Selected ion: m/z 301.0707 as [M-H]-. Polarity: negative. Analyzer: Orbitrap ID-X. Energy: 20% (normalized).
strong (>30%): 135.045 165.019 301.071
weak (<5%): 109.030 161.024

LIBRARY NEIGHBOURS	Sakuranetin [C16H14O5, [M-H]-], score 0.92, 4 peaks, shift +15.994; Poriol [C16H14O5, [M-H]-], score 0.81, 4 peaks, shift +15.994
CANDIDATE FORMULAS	C16H14O6 (-3.5 ppm), C8H16ClFN4O5 (-4.5 ppm), C14H13F3O4 (+4.6 ppm); 27 CHNOPSFCl formulas within 5 ppm
FORMULA	C16H14O6
FRAGMENTS	165.019 C8H5O4-; 135.045 C8H7O2-; 109.030 C6H5O2-
NP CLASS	Shikimates and Phenylpropanoids > Flavonoids
SMILES	Oc1cc(OC)cc2c1C(=O)CC(c1cc(O)cc(O)c1)O2
NAME	Blumeatin
